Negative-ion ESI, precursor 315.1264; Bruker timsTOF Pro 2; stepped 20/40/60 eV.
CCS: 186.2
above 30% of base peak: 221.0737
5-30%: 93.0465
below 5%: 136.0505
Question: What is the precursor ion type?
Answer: [M-H]-
Question: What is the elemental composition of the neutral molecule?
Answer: C16H17FN4O2
Question: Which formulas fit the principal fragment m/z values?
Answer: 221.0737 C11H10FN2O2-
Question: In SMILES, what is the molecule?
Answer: NC(=O)C(CNC(=O)Nc1ccncc1)Cc1ccc(F)cc1
Question: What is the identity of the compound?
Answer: 2-[(4-fluorophenyl)methyl]-3-{[(pyridin-4-yl)carbamoyl]amino}propanamide
